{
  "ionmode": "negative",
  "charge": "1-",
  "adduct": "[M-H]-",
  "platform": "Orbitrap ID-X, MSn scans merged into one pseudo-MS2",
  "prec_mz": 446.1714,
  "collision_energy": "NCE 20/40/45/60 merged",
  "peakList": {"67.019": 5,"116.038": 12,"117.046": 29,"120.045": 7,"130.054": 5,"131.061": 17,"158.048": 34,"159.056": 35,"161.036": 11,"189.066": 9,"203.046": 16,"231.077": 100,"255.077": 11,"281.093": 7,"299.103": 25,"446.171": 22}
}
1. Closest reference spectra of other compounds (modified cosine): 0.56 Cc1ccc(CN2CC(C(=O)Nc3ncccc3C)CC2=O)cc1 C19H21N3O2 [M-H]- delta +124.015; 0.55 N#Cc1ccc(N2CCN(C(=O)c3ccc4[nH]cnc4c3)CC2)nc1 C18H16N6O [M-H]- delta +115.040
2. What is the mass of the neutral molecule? 447.1794
3. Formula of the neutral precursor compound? C25H25N3O5
4. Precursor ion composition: C25H24N3O5-
5. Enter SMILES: CCOC(=O)c1ccc(N2CCN(C(=O)c3ccccc3)CC2)c(NC(=O)c2ccco2)c1
